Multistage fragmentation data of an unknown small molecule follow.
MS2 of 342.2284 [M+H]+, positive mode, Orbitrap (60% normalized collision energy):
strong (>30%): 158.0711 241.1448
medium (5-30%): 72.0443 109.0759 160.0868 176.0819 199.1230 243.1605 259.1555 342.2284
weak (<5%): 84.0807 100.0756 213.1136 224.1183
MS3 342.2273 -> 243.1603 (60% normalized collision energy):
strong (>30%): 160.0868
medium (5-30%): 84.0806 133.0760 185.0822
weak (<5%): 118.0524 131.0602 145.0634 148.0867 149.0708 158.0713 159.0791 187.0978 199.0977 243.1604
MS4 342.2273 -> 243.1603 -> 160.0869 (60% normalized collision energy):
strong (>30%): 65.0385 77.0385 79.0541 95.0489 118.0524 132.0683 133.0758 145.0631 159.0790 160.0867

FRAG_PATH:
C19H28N5O+ -(C5H9NO)-> C14H19N4+ -(C5H9N)-> C9H10N3+
FORMULA	C19H27N5O
NAME	N,N-DIETHYL-5,7-DIMETHYL-4-(PIPERIDIN-1-YL)PYRIDO[2,3-D]PYRIMIDINE-2-CARBOXAMIDE
SMILES	CCN(CC)C(=O)c1nc(N2CCCCC2)c2c(C)cc(C)nc2n1
